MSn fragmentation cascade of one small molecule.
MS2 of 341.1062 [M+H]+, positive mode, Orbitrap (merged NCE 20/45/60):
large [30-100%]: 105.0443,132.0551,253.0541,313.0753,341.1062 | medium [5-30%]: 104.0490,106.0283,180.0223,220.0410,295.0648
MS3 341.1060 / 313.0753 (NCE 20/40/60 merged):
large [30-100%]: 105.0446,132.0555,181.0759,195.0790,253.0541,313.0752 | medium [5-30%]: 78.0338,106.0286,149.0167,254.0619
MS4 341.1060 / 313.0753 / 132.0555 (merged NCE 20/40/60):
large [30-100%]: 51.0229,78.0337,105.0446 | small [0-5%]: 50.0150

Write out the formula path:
C17H17N4O2S+, minus C2H4 gives C15H13N4O2S+
Write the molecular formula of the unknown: C17H16N4O2S. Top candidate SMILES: c1ccc(-n2c(SCC(=O)OCC)nnc2-c2cccnc2)cc1.
